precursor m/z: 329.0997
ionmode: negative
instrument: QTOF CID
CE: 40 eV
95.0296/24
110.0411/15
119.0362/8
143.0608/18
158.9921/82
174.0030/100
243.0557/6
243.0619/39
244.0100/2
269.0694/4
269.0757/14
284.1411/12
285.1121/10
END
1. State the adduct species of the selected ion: [M-H]-
2. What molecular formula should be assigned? C14H19FN2O4S
3. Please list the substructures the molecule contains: carboxylic acid, tertiary amine, sulfonamide, benzene ring, piperazine, aryl fluoride
4. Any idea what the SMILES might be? O=C(O)CCCN1CCN(S(=O)(=O)c2ccc(F)cc2)CC1
5. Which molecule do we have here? 4-[4-(4-fluorobenzenesulfonyl)piperazin-1-yl]butanoic acid
